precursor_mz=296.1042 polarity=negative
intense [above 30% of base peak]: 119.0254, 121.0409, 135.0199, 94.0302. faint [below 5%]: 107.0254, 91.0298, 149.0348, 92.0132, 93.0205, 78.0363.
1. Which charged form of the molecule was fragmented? [M-H]-
2. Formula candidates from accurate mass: C16H15N3O3 (+0.5 ppm), C10H16N7O2P (+3.9 ppm), C11H24ClN3S2 (+4.9 ppm), C9H20FN5OS2 (+7.2 ppm); 32 CHNOPSFCl formulas within 10 ppm
3. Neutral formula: C16H15N3O3
4. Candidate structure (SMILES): CCc1cccc(NC(=O)Cn2c(=O)oc3cccnc32)c1
5. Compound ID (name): N-(3-ethylphenyl)-2-{2-oxo-2H,3H-[1,3]oxazolo[4,5-b]pyridin-3-yl}acetamide
6. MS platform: Bruker timsTOF Pro 2
7. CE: 60 eV
8. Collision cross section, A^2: 174.7
